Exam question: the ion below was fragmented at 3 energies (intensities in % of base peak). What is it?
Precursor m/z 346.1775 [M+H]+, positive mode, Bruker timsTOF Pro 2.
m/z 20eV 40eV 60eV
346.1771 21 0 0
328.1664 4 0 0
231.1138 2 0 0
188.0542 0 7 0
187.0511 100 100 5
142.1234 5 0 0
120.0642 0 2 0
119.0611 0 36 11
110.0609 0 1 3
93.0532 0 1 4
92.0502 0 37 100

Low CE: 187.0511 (C10H7N2O2+) most intense. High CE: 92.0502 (C6H6N+) most intense.
FRAGMENTS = 187.0511 C10H7N2O2+; 119.0611 C7H7N2+; 92.0502 C6H6N+
FORMULA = C18H23N3O4
SMILES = COCC1CN(C(=O)c2cnc3cc(C)ccn3c2=O)CC(C)(C)O1
